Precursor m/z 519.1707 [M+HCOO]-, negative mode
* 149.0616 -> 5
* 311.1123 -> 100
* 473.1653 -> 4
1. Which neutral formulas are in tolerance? C16H35N4O6PS2 (-2.2 ppm), C21H30O12 (-2.6 ppm), C13H30F4N6O4S2 (+4.0 ppm); 146 CHNOPSFCl formulas within 5 ppm
2. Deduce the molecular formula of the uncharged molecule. C21H30O12
3. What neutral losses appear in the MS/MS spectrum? CH2O2 (formic acid from the adduct) to 473.1653
4. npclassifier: Shikimates and Phenylpropanoids; Phenylpropanoids (C6-C3); Cinnamic acids and derivatives
5. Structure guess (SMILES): C=CCc1ccc(OC2OC(CO)C(O)C(O)C2O)c(OC2OC(CO)C(O)C(O)C2O)c1
6. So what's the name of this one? 3,4-Dihydroxyallylbenzene 3,4-di-O-glucoside
7. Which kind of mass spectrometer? Orbitrap ID-X
8. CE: NCE 15%
